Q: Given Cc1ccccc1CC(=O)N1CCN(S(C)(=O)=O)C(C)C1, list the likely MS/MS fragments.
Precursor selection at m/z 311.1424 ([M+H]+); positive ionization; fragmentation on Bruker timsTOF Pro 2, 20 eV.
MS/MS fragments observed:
{101.1079 <2> C5H13N2+ | 105.0706 <34> C8H9+ | 123.0615 <2> C3H11N2OS+ | 179.0858 <100> | 181.0817 <5> | 192.0268 <3> | 283.1487 <2> C14H23N2O2S+ | 311.1428 <41>}
